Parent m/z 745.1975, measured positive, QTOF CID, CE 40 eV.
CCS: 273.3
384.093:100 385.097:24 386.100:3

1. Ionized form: [2M+Na]+
2. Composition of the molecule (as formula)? C18H14F3N3O2
3. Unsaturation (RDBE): 12
